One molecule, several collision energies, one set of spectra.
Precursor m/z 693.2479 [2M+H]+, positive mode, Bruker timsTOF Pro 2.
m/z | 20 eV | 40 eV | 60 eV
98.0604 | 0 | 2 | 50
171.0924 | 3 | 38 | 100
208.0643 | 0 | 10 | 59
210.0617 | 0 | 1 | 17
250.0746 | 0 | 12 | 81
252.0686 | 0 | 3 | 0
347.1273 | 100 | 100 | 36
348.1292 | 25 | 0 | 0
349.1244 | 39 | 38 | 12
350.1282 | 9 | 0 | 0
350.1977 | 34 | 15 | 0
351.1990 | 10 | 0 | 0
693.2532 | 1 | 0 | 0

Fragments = 347.1273 C17H20ClN4O2+; 250.0746 C12H13ClN3O+; 208.0643 C10H11ClN3+; 98.0604 C5H8NO+
Formula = C17H19ClN4O2
Smiles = Cc1c(NC(=O)CC2CCCC(=O)N2)cnn1-c1cccc(Cl)c1
